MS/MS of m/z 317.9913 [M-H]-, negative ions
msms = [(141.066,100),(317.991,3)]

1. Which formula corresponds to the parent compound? C10H14BrN3O2S
2. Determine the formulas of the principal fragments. 141.066 C6H9N2O2-
3. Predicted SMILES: CC(C)C(NC(=O)Nc1cscc1Br)C(N)=O
4. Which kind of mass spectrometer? Orbitrap ID-X
5. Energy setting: NCE 15
